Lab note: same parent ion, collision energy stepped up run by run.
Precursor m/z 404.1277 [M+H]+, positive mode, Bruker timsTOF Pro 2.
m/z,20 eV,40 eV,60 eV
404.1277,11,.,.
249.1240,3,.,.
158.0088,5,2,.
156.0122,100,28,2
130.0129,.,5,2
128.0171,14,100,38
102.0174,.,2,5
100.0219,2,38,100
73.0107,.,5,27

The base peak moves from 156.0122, C6H6NO2S+, at the lowest energy to 100.0219, C4H6NS+, at the highest.
FRAGMENTS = 156.0122 C6H6NO2S+, 128.0171 C5H6NOS+, 100.0219 C4H6NS+
FORMULA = C19H21N3O5S
SMILES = Cc1csc(=O)n1CC(=O)N1CC(C(=O)N2CCOCC2)Oc2ccccc21
